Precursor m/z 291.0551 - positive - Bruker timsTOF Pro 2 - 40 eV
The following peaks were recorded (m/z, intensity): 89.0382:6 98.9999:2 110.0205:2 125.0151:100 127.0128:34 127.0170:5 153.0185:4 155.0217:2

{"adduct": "[M+H]+", "formula": "C11H15ClN2O3S", "smiles": "Cc1cc(Cl)ccc1S(=O)(=O)NC(C)(C)C(N)=O"}
